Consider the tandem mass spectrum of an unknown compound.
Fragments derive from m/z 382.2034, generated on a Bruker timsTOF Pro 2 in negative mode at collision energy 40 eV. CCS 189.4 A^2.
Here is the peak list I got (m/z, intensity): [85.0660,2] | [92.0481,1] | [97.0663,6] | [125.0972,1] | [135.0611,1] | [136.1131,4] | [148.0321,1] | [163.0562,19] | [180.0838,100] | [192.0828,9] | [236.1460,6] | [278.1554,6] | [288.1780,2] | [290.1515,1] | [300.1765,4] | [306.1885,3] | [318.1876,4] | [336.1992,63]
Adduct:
[M+HCOO]-
Monoisotopic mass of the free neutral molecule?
337.2053
Q: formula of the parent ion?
C20H29FNO5-
Can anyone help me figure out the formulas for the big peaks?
336.1992 C19H27FNO3-; 236.1460 C14H19FNO-; 192.0828 C11H11FNO-; 180.0838 C10H11FNO-; 163.0562 C10H8FO-
Annotation, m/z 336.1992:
C19H27FNO3-
Which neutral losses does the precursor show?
CH2O2 (formic acid from the adduct) to 336.1992
MolecularFormula:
C19H28FNO3
Note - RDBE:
6
Notes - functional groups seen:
amide; alcohol; benzene ring; aryl fluoride
Resolved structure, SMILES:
CC(CC(=O)NCC(C)(C)C1(O)CCOCC1)c1ccc(F)cc1
Annotated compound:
3-(4-fluorophenyl)-N-[2-(4-hydroxyoxan-4-yl)-2-methylpropyl]butanamide
